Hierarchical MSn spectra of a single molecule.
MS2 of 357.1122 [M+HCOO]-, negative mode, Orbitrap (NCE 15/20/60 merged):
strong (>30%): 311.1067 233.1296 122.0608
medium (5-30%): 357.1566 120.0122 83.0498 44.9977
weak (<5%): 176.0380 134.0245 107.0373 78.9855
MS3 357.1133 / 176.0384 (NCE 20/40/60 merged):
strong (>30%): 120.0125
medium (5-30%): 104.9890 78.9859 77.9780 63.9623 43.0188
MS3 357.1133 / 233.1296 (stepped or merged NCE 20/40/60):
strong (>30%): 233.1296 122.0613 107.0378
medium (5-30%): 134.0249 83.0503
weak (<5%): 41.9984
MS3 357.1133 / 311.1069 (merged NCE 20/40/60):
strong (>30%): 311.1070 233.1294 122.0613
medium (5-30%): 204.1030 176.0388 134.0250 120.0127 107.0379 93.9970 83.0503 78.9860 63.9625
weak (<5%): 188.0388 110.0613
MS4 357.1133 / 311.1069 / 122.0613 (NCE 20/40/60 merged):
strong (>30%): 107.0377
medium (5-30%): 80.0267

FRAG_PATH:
C15H21N2O6S-, minus C9H11NO3 gives C6H10NO3S-
C15H21N2O6S-, minus C2H4O4S gives C13H17N2O2-
C15H21N2O6S-, minus CH2O2 gives C14H19N2O4S-, minus C7H11NO3S gives C7H8NO-
{"formula": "C14H20N2O4S", "smiles": "COc1ccccc1NC(=O)C1CCCN(S(C)(=O)=O)C1", "name": "N-(2-methoxyphenyl)-1-(methylsulfonyl)piperidine-3-carboxamide"}
